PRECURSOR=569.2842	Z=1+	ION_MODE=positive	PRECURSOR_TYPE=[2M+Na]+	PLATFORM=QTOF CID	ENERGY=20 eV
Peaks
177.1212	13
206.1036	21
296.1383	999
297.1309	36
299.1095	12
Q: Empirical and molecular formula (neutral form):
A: C15H19N3O2
